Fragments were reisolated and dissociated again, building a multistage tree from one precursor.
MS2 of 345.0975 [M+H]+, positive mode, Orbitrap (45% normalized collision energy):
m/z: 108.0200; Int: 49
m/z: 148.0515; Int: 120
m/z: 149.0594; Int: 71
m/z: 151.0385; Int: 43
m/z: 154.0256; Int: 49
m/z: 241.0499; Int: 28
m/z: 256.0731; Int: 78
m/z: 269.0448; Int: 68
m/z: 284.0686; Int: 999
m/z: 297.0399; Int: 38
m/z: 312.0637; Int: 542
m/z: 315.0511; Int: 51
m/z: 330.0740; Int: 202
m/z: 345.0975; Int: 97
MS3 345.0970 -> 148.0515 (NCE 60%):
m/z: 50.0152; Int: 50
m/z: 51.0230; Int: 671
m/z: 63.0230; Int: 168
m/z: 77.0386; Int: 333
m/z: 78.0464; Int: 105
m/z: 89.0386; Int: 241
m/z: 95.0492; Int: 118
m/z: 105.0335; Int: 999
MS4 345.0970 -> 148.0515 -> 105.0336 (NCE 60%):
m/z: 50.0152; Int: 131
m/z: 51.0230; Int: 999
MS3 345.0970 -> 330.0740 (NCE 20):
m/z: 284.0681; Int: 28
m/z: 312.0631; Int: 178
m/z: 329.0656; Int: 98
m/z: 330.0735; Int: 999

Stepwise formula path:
C18H17O7+ -(C9H9O5)-> C9H8O2+ -(C2H3O)-> C7H5O+
C18H17O7+ -(CH3)-> C17H14O7+
Formula: C18H16O7
Class: O-methylated flavonoids
Np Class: Shikimates and Phenylpropanoids > Flavonoids > Flavones
Name: Eupatorin
Smiles: COc1ccc(-c2cc(=O)c3c(O)c(OC)c(OC)cc3o2)cc1O
Main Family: Asteraceae
